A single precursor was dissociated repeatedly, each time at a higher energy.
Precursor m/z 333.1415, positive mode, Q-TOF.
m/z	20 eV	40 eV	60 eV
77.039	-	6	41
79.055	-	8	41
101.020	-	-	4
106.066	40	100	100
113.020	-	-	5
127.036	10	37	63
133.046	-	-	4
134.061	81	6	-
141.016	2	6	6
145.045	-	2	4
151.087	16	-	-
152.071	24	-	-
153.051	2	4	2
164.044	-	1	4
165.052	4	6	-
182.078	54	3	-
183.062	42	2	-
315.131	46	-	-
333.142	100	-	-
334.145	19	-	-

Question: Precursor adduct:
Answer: [M+H]+
Question: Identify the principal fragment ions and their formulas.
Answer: 315.131 C18H17F2N2O+; 183.062 C10H9F2O+; 182.078 C10H10F2N+; 127.036 C7H5F2+
Question: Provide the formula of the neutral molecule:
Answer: C18H18F2N2O2
Question: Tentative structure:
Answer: Cc1cnc(C(=O)NC2CCOC2c2ccc(F)c(F)c2)c(C)c1
